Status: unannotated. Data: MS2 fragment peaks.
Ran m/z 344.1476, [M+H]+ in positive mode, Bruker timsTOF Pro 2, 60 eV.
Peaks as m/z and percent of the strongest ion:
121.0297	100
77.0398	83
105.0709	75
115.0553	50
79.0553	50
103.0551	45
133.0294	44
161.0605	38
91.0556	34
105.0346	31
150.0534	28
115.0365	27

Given [M+H]+, one obtains M = 344.1476 - 1.0073 = 343.1403 Da.
Searched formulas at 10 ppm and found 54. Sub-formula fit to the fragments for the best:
C17H20F3NO3 +2.3 ppm, 100%
C15H17N7O3 +3.0 ppm, 100%
C14H21N3O7 +6.9 ppm, 100%
No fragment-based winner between C17H20F3NO3 and C15H17N7O3; C17H20F3NO3 is assigned (+2.3 ppm, RDBE 7).
The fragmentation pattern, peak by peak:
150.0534 C6H7F3N+, loss of C11H14O3
115.0553 C6H8FO+, loss of C11H13F2NO2
115.0365 C3H6F3O+, loss of C14H15NO2
103.0551 C5H8FO+, loss of C12H13F2NO2
Q: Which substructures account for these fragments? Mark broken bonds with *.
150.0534 *N1CCC(*)(C(F)(F)F)CC1
115.0365 *C(*)(OC)C(F)(F)F
Record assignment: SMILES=C=CCOc1ccccc1C(=O)N1CCC(OC)(C(F)(F)F)CC1; formula=C17H20F3NO3
